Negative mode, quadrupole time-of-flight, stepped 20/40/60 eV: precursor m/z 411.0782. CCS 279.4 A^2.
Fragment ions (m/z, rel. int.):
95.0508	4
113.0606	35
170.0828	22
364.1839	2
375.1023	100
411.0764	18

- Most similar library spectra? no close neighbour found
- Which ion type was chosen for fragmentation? [M+Cl]-
- Calc. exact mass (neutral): 376.1093
- Formula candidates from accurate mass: C18H20N2O5S (-1.3 ppm), C10H20Cl2F2N8O (-4.6 ppm), C27H14F2 (+6.5 ppm), C9H23Cl2N8O2P (+7.8 ppm), C13H20N4O7S (+9.4 ppm); 139 CHNOPSFCl formulas within 10 ppm
- State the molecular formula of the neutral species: C18H20N2O5S
- Fragment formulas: 375.1023 C18H19N2O5S-, 170.0828 C8H12NO3-, 113.0606 C6H9O2-
- What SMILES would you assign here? O=C(NCC1(CO)CCOCC1)c1cnc(-c2ccc3c(c2)OCO3)s1
- Proper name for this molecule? 2-(1,3-dioxaindan-5-yl)-N-{[4-(hydroxymethyl)oxan-4-yl]methyl}-1,3-thiazole-5-carboxamide
